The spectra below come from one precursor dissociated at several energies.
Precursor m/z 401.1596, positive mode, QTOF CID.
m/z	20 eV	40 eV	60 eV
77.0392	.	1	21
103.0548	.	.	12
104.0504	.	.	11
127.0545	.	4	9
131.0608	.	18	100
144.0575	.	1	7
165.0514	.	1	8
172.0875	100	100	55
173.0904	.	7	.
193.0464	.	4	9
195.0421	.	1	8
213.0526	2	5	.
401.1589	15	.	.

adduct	[M+H]+
fragments	172.0875 C10H10N3+
formula	C21H19F3N4O
smiles	Cc1nc(C(NC(=O)C2CC2c2ccc(C(F)(F)F)cc2)c2ccccc2)n[nH]1
name	N-[(5-methyl-1H-1,2,4-triazol-3-yl)(phenyl)methyl]-2-[4-(trifluoromethyl)phenyl]cyclopropane-1-carboxamide
